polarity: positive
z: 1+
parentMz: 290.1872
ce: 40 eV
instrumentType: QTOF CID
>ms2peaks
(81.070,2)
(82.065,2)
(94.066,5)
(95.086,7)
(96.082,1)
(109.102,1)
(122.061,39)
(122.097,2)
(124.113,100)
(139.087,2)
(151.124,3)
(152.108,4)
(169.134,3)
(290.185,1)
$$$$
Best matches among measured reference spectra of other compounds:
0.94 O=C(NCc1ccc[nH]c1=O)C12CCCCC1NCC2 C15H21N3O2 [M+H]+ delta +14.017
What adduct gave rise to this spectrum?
[M+H]+
Molecular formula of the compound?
C16H23N3O2
Ion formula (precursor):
C16H24N3O2+
Annotate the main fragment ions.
152.108 C9H14NO+, 124.113 C8H14N+, 122.061 C7H8NO+, 95.086 C7H11+, 94.066 C6H8N+
Resolved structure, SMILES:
C1CCCC2NCCC12C(=O)NCc1cc(C)c[nH]c1=O
Which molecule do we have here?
rac-(3aR,7aS)-N-[(5-methyl-2-oxo-1,2-dihydropyridin-3-yl)methyl]-octahydro-1H-indole-3a-carboxamide
